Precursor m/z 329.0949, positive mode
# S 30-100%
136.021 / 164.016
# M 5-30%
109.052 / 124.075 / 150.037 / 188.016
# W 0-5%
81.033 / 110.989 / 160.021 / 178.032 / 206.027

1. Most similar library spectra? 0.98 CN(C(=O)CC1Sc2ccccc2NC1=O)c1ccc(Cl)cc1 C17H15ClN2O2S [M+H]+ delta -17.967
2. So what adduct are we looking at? [M+H]+
3. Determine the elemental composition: C17H16N2O3S
4. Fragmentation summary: 188.016 C10H6NOS+, 164.016 C8H6NOS+, 136.021 C7H6NS+
5. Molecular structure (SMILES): COc1ccccc1NC(=O)CC1Sc2ccccc2NC1=O
6. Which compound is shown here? N-(2-methoxyphenyl)-2-(3-oxo-3,4-dihydro-2H-1,4-benzothiazin-2-yl)acetamide
7. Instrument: Orbitrap ID-X
8. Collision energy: 60% (normalized)
